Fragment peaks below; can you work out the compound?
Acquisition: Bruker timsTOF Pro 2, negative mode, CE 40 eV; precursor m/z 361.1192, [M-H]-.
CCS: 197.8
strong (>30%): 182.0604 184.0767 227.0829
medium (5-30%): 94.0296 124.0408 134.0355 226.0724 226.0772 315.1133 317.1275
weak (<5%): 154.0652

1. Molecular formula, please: C21H18N2O4
2. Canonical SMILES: O=C(O)c1cccc(CNC(=O)c2cccn(Cc3ccccc3)c2=O)c1
